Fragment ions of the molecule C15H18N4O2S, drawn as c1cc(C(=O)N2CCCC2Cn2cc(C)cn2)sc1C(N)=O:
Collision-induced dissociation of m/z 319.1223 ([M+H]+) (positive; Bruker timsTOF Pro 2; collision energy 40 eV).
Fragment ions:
153.9966 -> 100 [C6H4NO2S+],
237.0696 -> 49 [C11H13N2O2S+],
110.9907 -> 18 [C5H3OS+],
155.9923 -> 5,
239.0646 -> 3
CCS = 176.4
